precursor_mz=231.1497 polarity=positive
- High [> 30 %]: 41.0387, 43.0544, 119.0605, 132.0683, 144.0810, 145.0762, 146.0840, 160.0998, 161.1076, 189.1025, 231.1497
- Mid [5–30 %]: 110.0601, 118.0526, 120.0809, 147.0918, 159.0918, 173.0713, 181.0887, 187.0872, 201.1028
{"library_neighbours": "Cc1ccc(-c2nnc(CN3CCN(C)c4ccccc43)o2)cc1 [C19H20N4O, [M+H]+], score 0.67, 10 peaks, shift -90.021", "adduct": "[M+H]+", "neutral_mass": "230.1419", "formula": "C14H18N2O", "class": "Organoheterocyclic compounds / Pyrazolopyridines", "smiles": "CC(C)C(=O)c1c(C(C)C)nn2ccccc12", "name": "ibudilast", "instrument": "Orbitrap ID-X", "collision_energy": "NCE 45%"}
